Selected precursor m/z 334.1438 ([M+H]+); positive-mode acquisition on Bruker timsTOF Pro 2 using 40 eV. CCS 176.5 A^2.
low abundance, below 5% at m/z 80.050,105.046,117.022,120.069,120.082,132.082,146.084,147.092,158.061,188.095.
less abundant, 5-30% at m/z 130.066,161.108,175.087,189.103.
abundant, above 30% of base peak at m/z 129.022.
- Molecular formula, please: C16H20ClN5O
- Inferred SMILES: CN1C(=O)CC(CNCc2c(Cl)cnn2C)C1c1ccncc1
- What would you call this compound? (4S,5R)-4-({[(4-chloro-1-methyl-1H-pyrazol-5-yl)methyl]amino}methyl)-1-methyl-5-(pyridin-4-yl)pyrrolidin-2-one
